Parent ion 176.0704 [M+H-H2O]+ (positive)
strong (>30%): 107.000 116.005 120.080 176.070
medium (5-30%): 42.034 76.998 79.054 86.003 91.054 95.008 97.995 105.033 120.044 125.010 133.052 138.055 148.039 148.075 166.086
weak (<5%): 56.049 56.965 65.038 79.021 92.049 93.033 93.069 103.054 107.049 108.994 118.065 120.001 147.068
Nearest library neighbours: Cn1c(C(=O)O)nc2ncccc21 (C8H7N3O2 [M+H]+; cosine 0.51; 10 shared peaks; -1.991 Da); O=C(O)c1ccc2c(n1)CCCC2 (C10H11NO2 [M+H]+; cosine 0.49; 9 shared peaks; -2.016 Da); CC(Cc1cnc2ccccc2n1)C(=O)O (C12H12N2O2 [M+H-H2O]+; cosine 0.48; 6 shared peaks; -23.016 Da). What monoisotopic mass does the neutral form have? 193.0739. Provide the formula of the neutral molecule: C10H11NO3. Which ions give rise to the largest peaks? 148.075 C9H10NO+; 148.039 C8H6NO2+; 138.055 C7H8NO2+; 133.052 C8H7NO+; 120.080 C8H10N+; 120.044 C7H6NO+; 79.054 C6H7+; 42.034 C2H4N+. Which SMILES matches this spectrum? CN1CCOc2c(C(=O)O)cccc21. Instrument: Orbitrap ID-X. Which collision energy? NCE 30.
